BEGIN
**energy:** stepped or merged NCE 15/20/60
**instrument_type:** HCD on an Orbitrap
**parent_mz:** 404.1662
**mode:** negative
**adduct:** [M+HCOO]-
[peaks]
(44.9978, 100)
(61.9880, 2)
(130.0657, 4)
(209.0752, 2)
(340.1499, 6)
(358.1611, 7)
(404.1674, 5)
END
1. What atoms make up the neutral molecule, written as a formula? C19H25N3O2S
2. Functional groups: alcohol, urea, benzene ring, thiazole
3. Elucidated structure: c12ccccc1C(NC(=O)NCCc1csc(C(C)(C)C)n1)C(O)C2
